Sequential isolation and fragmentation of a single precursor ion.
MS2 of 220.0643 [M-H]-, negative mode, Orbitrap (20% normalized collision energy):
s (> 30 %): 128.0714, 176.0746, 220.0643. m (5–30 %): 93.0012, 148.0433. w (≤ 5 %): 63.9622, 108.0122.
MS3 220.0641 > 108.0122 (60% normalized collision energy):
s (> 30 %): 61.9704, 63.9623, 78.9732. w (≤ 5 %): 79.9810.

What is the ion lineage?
C8H14NO4S- -(C6H8O2)-> C2H6NO2S-
1. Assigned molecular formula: C8H15NO4S
2. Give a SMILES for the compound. CCS(=O)(=O)N1CCC(C(=O)O)CC1
